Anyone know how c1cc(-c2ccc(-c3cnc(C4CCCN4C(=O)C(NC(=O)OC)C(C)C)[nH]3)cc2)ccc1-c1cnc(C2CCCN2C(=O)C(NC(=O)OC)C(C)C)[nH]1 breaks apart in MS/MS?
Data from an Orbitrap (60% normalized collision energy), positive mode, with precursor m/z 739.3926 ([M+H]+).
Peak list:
391.1933 [30%] C26H23N4+
378.1856 [17%]
339.1614 [100%] C22H19N4+
287.1301 [48%] C18H15N4+
130.0862 [66%] C6H12NO2+
98.0598 [49%] C5H8NO+
70.0649 [81%] C4H8N+
55.0540 [18%] C4H7+
